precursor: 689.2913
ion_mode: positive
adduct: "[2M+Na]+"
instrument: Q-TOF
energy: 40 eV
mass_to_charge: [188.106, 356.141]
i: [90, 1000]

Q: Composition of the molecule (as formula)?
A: C17H23N3O2S
Q: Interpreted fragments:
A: 188.106 C10H15NNaO+
Q: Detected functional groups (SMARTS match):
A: alcohol, urea, benzene ring, thiazole
Q: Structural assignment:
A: Cc1ccc(CN(CCO)C(=O)NCc2nc(C)sc2C)cc1
